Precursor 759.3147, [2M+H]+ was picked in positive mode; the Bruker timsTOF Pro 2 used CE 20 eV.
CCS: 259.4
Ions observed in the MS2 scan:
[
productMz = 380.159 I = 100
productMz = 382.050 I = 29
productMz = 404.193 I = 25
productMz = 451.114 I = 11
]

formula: C21H21N3O4
fragments: 380.159 C21H22N3O4+
